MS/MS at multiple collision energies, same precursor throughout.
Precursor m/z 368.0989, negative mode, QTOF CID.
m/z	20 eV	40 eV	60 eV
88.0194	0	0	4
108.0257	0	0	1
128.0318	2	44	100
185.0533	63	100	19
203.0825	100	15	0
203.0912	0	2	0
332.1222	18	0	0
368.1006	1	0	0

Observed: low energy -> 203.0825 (C11H11N2O2-) base peak; high energy -> 128.0318 (C6H4F2N-) base peak.
Adduct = [M+Cl]-
Fragments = 332.1222 C17H16F2N3O2-, 203.0825 C11H11N2O2-, 185.0533 C8H7F2N2O-, 128.0318 C6H4F2N-
Formula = C17H17F2N3O2
Smiles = Cc1ccc(CNC(=O)NCC(=O)Nc2ccc(F)c(F)c2)cc1
